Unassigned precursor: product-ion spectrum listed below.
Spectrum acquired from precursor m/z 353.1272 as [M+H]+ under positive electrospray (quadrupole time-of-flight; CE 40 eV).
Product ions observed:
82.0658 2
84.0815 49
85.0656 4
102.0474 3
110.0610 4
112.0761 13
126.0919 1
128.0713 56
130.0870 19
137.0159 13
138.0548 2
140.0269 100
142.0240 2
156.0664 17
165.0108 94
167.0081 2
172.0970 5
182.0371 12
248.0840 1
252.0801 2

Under [M+H]+, neutral M equals 353.1272 - 1.0073 = 352.1199 Da.
87 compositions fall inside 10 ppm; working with C17H21ClN2O4 (+2.7 ppm; RDBE 8).
How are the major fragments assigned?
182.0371 C9H9ClNO+, loss of C8H13NO3
165.0108 C9H6ClO+, loss of C8H16N2O3
156.0664 C7H10NO3+, loss of C10H12ClNO
140.0269 C7H7ClN+, loss of C10H15NO4
137.0159 C8H6Cl+, loss of C9H16N2O4
130.0870 C6H12NO2+, loss of C11H10ClNO2
128.0713 C6H10NO2+, loss of C11H12ClNO2
112.0761 C6H10NO+, loss of C11H12ClNO3
84.0815 C5H10N+, loss of C12H12ClNO4
Substructures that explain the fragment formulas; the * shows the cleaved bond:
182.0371 *C(NC(C)=O)c1ccc(Cl)cc1
165.0108 *C(=O)CC(*)c1ccc(Cl)cc1
156.0664 *C(=O)N1CCC(C)(C(=O)O)C1
140.0269 *NC(*)c1ccc(Cl)cc1
Assigned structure CC(=O)NC(CC(=O)N1CCC(C)(C(=O)O)C1)c1ccc(Cl)cc1; molecular formula C17H21ClN2O4.
